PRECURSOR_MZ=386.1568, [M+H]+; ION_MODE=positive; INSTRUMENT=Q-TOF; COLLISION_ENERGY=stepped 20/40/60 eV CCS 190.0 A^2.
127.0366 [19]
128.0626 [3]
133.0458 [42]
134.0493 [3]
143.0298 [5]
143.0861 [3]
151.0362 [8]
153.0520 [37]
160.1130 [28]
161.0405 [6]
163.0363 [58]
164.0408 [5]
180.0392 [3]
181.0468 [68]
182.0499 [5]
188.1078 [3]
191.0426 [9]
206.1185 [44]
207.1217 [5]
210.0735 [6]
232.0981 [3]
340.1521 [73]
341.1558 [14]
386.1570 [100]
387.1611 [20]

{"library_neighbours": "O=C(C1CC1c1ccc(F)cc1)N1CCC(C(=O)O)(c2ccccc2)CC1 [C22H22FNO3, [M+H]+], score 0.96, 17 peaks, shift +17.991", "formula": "C22H21F2NO3", "groups": "carboxylic acid; amide; benzene ring; piperidine; aryl fluoride", "smiles": "O=C(C1CC1c1cccc(F)c1F)N1CCC(C(=O)O)(c2ccccc2)CC1", "name": "1-[2-(2,3-difluorophenyl)cyclopropanecarbonyl]-4-phenylpiperidine-4-carboxylic acid"}
